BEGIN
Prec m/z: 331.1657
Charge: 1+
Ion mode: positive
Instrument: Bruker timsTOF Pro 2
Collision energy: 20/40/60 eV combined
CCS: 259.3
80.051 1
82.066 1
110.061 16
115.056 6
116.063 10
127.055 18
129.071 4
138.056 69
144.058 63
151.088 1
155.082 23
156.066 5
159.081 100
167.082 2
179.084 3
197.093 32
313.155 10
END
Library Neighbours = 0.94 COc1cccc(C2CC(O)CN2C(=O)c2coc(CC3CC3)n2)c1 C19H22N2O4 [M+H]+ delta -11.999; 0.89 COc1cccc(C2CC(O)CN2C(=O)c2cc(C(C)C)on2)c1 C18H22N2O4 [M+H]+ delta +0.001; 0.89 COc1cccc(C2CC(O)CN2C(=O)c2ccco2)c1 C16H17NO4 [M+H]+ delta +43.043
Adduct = [M+H]+
Formula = C18H22N2O4
Fragments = 197.093 C9H13N2O3+; 159.081 C11H11O+; 155.082 C7H11N2O2+; 144.058 C10H8O+; 138.056 C7H8NO2+
Groups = amide, alcohol, methoxy, benzene ring, pyrrolidine
Smiles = c1cc(OC)cc(C2CC(O)CN2C(=O)c2coc(CCC)n2)c1
